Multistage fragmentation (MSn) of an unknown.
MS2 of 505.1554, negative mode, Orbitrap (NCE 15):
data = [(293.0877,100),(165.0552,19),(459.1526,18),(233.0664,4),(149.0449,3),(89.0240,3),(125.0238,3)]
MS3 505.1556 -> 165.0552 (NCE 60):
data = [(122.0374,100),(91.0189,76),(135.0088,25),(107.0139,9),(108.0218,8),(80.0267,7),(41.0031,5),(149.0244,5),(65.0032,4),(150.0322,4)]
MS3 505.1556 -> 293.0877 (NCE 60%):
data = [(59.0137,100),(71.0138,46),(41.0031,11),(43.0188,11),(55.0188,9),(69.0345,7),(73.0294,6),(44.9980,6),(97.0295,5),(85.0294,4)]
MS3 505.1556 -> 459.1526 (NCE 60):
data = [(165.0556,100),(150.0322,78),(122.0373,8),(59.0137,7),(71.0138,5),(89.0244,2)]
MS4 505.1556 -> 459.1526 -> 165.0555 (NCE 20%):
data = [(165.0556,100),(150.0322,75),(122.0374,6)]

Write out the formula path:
C21H29O14- -(C12H20O11)-> C9H9O3-
C21H29O14- -(C10H12O5)-> C11H17O9-
C21H29O14- -(CH2O2)-> C20H27O12- -(C11H18O9)-> C9H9O3-
Q: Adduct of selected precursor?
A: [M+HCOO]-
Q: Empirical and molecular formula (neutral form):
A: C20H28O12
Q: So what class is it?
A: Organic oxygen compounds / Organooxygen compounds
Q: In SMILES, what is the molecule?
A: OC1(CO)COC(OCC2OC(Oc3cc(OC)ccc3C(C)=O)C(O)C(O)C2O)C1O
Q: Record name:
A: Apiopaeonoside
Q: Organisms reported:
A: Paeonia suffruticosa
